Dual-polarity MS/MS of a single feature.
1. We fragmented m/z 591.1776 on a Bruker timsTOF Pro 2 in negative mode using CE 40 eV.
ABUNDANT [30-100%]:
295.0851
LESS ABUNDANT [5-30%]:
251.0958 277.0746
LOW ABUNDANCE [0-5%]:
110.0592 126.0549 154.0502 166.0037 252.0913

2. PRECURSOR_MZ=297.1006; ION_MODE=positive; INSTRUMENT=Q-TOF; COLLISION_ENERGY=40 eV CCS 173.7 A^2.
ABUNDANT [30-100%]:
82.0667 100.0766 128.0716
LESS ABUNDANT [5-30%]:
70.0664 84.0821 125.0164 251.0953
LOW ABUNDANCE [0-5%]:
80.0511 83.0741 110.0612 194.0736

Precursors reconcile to 296.0924 from 591.1776 as [2M-H]-, 296.0933 from 297.1006 as [M+H]+.
{"formula": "C14H17ClN2O3", "fragments": "from the [M+H]+ precursor, 251.0953 C13H16ClN2O+; 128.0716 C6H10NO2+; 125.0164 C7H6Cl+; 100.0766 C5H10NO+; 82.0667 C5H8N+", "smiles": "O=C(CN1CCCC1C(=O)O)NCc1cccc(Cl)c1", "name": "1-({[(3-chlorophenyl)methyl]carbamoyl}methyl)pyrrolidine-2-carboxylic acid"}
